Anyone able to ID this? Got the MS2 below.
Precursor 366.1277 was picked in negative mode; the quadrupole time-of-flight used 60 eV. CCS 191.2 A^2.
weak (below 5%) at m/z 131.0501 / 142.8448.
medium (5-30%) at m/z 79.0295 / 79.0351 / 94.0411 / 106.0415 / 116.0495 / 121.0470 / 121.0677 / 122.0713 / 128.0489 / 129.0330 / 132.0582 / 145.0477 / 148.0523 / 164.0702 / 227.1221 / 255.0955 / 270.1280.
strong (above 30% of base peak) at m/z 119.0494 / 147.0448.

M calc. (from [M+HCOO]-): 366.1277 - 44.9982 = 321.1295 Da
formula_candidates=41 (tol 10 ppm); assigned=C16H17F2N3O2; error=+1.9 ppm; rdbe=9
Working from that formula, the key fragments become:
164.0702 C9H10NO2-, loss of C8H8F2N2O2
147.0448 C9H7O2-, loss of C8H11F2N3O2
122.0713 C6H8N3-, loss of C11H10F2O4
119.0494 C8H7O-, loss of C9H11F2N3O3
79.0295 C4H3N2-, loss of C13H15F2NO4
Here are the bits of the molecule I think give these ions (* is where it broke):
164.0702 *NC(=O)CCc1cccc(O*)c1
147.0448 *Oc1cccc(CCC(*)=O)c1
122.0713 *NC(C)c1cnccn1
119.0494 *CCc1cccc(O*)c1
Thus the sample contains 3-[3-(difluoromethoxy)phenyl]-N-[1-(pyrazin-2-yl)ethyl]propanamide (C16H17F2N3O2), drawn as CC(NC(=O)CCc1cccc(OC(F)F)c1)c1cnccn1.
